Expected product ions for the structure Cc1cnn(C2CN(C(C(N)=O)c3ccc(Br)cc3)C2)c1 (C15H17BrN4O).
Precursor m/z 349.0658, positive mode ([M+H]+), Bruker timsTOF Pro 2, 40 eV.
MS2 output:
mz:133.0527 int:999 | mz:183.9760 int:673 "C7H7BrN+" | mz:181.9603 int:532 "C7H5BrN+" | mz:221.9915 int:267 "C10H9BrN+" | mz:121.0764 int:71 "C7H9N2+" | mz:168.9647 int:51 "C7H6Br+" | mz:156.9650 int:49 "C6H6Br+" | mz:143.0735 int:46 | mz:95.0613 int:33 "C5H7N2+" | mz:122.0837 int:25 "C7H10N2+" | mz:304.0454 int:22 "C14H15BrN3+" | mz:116.0625 int:21
CCS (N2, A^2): 176.8
